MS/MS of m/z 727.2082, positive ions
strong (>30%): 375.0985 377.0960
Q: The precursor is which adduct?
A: [2M+Na]+
Q: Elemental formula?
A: C19H17ClN4O
Q: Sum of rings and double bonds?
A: 13
Q: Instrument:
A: Bruker timsTOF Pro 2
Q: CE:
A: 20 eV
Q: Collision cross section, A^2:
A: 259.3
